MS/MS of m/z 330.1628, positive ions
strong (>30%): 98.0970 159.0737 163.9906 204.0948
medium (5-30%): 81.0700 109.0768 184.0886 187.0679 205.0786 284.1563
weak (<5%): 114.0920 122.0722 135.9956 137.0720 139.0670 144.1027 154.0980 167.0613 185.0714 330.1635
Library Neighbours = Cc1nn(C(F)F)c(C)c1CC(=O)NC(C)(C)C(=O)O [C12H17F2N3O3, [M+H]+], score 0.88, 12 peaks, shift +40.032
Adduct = [M+H]+
Formula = C15H21F2N3O3
Precursor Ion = C15H22F2N3O3+
Groups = carboxylic acid; amide; pyrazole
Smiles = Cc1nn(C(F)F)c(C)c1CC(=O)NC1(C(=O)O)CCCCC1
Instrument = Bruker timsTOF Pro 2
Collision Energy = 40 eV
Ccs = 177.2
